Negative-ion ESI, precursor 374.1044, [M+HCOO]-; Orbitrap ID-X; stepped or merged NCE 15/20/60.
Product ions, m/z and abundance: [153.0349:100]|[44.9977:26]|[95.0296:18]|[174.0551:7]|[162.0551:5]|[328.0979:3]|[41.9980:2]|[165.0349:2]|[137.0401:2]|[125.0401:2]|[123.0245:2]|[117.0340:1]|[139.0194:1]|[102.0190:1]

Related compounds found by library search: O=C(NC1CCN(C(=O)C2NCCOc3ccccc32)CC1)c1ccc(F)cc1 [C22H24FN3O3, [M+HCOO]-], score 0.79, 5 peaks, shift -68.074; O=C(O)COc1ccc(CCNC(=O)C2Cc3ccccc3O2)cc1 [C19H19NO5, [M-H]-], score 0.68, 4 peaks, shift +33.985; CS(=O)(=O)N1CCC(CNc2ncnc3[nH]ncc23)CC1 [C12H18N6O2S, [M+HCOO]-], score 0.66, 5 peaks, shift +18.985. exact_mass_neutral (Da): 329.1063. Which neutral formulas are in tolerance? C18H16FNO4 (-0.4 ppm), C14H21ClN3O2P (+0.6 ppm), C8H14F3N7O4 (+0.8 ppm), C13H16F5NO3 (+3.5 ppm), C15H17F2NO5 (-3.9 ppm); 32 CHNOPSFCl formulas within 5 ppm. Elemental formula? C18H16FNO4. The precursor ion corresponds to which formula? C19H17FNO6-. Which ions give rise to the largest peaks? 328.0979 C18H15FNO4-, 95.0296 C6H4F-, 44.9977 CHO2-. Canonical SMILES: O=C(Cc1ccccc1)NCC(=O)OCC(=O)c1ccc(F)cc1.
